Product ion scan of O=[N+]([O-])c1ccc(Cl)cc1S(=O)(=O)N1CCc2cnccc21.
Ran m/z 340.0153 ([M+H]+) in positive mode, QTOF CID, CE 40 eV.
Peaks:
92.0506 [3] [C6H6N+]
93.0580 [55] [C6H7N+]
119.0612 [100] [C7H7N2+]
120.0685 [38] [C7H8N2+]
229.0538 [6]
293.0153 [3] [C13H10ClN2O2S+]
